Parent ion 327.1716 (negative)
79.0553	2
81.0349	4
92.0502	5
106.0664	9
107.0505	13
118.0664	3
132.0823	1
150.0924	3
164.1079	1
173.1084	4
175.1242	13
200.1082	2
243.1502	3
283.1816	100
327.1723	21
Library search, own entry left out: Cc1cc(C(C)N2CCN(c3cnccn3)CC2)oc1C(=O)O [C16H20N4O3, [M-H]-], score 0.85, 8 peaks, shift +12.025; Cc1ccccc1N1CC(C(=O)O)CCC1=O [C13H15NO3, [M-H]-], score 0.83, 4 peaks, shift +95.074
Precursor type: [M-H]-
exact_mass_neutral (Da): 328.1787
Elemental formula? C19H24N2O3
Losses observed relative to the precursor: CO2 (carbon dioxide) to 283.1816
Which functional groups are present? carboxylic acid, tertiary amine, aniline nitrogen, benzene ring, piperazine, furan
Putative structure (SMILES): Cc1cc(C(C)N2CCN(c3ccccc3)C(C)C2)oc1C(=O)O
Which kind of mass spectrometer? Bruker timsTOF Pro 2
Energy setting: 20/40/60 eV combined
Collision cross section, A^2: 188.6
